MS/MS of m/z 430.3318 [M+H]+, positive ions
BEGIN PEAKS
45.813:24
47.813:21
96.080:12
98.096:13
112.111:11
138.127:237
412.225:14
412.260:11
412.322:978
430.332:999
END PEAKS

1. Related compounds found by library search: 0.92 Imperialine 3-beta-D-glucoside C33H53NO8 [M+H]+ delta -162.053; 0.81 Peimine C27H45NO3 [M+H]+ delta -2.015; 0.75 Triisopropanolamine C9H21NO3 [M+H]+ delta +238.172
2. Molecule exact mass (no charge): 429.3243
3. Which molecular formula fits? C27H43NO3
4. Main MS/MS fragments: 412.322 C27H42NO2+, 138.127 C9H16N+
5. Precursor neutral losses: H2O (water) to 412.322
6. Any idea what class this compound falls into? Steroids and steroid derivatives / Steroidal alkaloids
7. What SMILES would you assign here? CC1CCC2N(C1)CC1C3CC4C(CC(=O)C5CC(O)CCC54C)C3CCC1C2(C)O
8. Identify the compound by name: Yubeinine
9. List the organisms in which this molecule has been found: Fritillaria thunbergii, Fritillaria cirrhosa, Fritillaria eduardii, Fritillaria ebeiensis, among others
10. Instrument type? Orbitrap ID-X
11. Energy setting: stepped or merged NCE 20/45/60
